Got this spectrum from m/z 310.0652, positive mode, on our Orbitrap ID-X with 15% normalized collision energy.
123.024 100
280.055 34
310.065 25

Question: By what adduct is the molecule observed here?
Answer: [M+H]+
Question: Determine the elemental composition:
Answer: C13H12FN3O3S
Question: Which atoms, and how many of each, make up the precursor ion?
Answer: C13H13FN3O3S+
Question: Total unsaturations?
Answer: 9
Question: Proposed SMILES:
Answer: CSc1nnc(C)c(=O)n1COC(=O)c1cccc(F)c1
